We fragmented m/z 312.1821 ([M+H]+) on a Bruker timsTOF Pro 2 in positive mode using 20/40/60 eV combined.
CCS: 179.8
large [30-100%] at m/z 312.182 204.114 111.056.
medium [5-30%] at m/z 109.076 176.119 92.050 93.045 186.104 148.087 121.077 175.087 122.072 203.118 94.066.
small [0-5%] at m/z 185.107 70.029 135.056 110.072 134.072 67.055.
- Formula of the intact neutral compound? C17H21N5O
- Compound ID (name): N-(6-methylpyridin-2-yl)-1-(2-methylpyrimidin-4-yl)piperidine-3-carboxamide
- Best-matching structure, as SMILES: Cc1cccc(NC(=O)C2CCCN(c3ccnc(C)n3)C2)n1
